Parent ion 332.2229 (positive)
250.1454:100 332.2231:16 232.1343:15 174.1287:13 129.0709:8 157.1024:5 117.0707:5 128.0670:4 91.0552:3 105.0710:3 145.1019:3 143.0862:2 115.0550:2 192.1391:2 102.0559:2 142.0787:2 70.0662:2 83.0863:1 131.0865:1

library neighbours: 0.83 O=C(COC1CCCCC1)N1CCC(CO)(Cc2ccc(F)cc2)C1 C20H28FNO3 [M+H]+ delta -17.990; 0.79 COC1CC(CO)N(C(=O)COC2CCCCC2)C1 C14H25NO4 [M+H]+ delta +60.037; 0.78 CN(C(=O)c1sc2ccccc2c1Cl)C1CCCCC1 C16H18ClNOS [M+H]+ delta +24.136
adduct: [M+H]+
formula: C20H29NO3
smiles: O=C(COC1CCCCC1)N1CCC(c2ccccc2)C(CO)C1
instrument: Bruker timsTOF Pro 2
collision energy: 20/40/60 eV combined
ccs: 186.3
